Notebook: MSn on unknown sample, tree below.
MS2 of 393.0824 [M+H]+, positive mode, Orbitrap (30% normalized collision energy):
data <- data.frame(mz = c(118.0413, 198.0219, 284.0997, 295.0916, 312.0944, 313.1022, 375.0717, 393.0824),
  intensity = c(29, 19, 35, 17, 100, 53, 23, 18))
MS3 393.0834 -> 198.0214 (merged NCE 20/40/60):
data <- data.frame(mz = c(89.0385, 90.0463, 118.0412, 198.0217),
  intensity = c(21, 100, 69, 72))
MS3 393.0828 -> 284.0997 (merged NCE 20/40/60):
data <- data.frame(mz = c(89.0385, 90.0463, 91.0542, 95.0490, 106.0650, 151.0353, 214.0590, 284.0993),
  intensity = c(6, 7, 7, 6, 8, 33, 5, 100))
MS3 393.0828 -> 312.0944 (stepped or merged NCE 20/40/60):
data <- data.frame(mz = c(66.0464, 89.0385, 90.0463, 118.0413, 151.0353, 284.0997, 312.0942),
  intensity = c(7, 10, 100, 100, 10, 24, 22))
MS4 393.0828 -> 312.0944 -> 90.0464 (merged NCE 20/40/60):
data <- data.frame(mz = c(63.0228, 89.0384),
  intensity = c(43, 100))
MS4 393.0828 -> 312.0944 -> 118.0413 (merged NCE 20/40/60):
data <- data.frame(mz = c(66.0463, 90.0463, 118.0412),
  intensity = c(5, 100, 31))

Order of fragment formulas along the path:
C17H15F2N4O3S+ -(C9H7F2N3)-> C8H8NO3S+
C17H15F2N4O3S+ -(CH3NO3S)-> C16H12F2N3+
C17H15F2N4O3S+ -(H3NO2S)-> C17H12F2N3O+
What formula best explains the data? C17H14F2N4O3S. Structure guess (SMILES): NS(=O)(=O)Cc1ccc(C(=O)Nc2cc(-c3cc(F)cc(F)c3)[nH]n2)cc1.
